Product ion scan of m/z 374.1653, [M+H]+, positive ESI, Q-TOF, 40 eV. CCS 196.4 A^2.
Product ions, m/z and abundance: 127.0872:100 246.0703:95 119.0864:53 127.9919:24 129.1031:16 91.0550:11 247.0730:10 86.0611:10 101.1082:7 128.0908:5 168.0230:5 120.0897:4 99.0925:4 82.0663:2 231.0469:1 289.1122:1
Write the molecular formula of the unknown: C18H23N5O2S
SMILES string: CC1C(=O)N(C)CCN1C(=O)Nc1nnc(C(C)(C)c2ccccc2)s1
